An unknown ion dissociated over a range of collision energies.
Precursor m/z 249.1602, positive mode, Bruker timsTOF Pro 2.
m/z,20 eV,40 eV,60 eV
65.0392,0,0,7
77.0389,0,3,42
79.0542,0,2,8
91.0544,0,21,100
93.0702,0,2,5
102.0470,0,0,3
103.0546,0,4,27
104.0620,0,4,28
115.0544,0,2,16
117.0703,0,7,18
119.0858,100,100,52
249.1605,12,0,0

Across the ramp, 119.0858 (C9H11+) is the base peak at the low end and 91.0544 (C7H7+) at the high end.
How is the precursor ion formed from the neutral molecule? [M+H]+
Neutral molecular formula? C14H20N2O2
So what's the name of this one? 4-[(2,6-dimethylphenyl)methyl]morpholine-2-carboxamide
Identify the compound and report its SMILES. Cc1cccc(C)c1CN1CCOC(C(N)=O)C1
